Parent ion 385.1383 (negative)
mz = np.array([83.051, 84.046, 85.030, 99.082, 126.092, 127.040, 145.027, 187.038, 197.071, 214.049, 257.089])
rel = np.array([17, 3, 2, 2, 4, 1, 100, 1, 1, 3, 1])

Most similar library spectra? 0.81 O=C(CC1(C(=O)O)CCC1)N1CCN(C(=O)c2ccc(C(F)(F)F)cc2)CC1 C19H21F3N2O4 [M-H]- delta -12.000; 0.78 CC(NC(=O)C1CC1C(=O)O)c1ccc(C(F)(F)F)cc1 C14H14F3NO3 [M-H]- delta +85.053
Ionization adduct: [M-H]-
Neutral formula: C18H21F3N2O4
Key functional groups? carboxylic acid, amide, benzene ring, piperazine, trifluoromethyl
What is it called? 3-methyl-5-oxo-5-{4-[4-(trifluoromethyl)benzoyl]piperazin-1-yl}pentanoic acid
Annotation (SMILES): C1CN(C(=O)c2ccc(C(F)(F)F)cc2)CCN1C(=O)CC(C)CC(=O)O
Which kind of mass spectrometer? Bruker timsTOF Pro 2
CE: 60 eV
CCS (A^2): 190.9
